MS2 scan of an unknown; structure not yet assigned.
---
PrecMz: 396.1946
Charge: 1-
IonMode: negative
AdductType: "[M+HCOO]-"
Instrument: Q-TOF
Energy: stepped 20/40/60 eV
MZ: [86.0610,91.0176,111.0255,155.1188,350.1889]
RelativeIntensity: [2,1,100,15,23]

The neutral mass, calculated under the [M+HCOO]- assumption, is 396.1946 - 44.9982 = 351.1964 Da.
There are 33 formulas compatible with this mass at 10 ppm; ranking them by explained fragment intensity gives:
C18H26FN3O3 +1.6 ppm, 100%
C14H25N9S +2.9 ppm, 100%
C21H25N3O2 +4.9 ppm, 100%
C16H23F2N7 -5.4 ppm, 100%
C16H26ClN7 +7.3 ppm, 100%
The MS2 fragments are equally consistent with C18H26FN3O3 and with C14H25N9S; C18H26FN3O3 is the formula (+1.6 ppm, RDBE 7).
Main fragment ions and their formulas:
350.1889 C18H25FN3O3-, loss of formic acid from the adduct (CH2O2)
155.1188 C8H15N2O-, loss of C11H12FNO4
111.0255 C6H4FO-, loss of C13H23N3O4
Substructure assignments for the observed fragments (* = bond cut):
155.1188 *N1CCCC(C(=O)NCC)C1
111.0255 *Oc1ccc(F)cc1
The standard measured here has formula C18H26FN3O3 and structure CCNC(=O)C1CCCN(C(=O)NC(C)COc2ccc(F)cc2)C1.
